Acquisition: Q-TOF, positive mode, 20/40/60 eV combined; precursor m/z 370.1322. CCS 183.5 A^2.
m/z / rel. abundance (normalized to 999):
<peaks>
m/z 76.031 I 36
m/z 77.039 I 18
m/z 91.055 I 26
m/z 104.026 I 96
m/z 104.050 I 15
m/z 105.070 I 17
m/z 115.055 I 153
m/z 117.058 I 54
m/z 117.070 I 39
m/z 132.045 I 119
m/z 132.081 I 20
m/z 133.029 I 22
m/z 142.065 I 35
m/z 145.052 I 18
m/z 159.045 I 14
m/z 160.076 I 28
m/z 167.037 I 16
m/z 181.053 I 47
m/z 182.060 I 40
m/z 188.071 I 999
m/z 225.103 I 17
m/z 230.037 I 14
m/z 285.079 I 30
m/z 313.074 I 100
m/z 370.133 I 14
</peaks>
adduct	[M+H]+
formula	C20H20ClN3O2
smiles	CN1CCN(C(=O)c2cccc(C(=O)NC3CC3)c2)c2cc(Cl)ccc21
